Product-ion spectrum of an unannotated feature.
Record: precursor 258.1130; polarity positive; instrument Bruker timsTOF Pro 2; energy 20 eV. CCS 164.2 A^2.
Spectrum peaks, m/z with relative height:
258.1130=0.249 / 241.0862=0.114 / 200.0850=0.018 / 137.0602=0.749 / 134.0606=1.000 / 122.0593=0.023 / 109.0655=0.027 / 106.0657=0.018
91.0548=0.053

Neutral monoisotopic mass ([M+H]+): 258.1130 - 1.0073 = 257.1057 Da
A 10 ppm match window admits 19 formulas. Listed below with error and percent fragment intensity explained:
C8H15N7OS -0.6 ppm, 100%
C15H15NO3 +2.1 ppm, 100%
C12H16FNO4 -2.4 ppm, 100%
Tie-break: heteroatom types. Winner C15H15NO3 (+2.1 ppm, RDBE 9); runner-up C8H15N7OS needs more element kinds.
What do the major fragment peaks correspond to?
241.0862 C15H13O3+, loss of ammonia (H3N)
137.0602 C8H9O2+, loss of C7H7NO
134.0606 C8H8NO+, loss of C7H8O2
91.0548 C7H7+, loss of C8H9NO3; benzyl/tropylium
Cleavage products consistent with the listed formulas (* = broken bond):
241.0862 *C(=O)c1cccc(COc2ccccc2OC)c1
137.0602 *COc1ccccc1OC
134.0606 *Cc1cccc(C(N)=O)c1
91.0548 *Cc1cccc(*)c1
Pretty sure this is COc1ccccc1OCc1cccc(C(N)=O)c1 - formula checks out as C15H15NO3.
Isomers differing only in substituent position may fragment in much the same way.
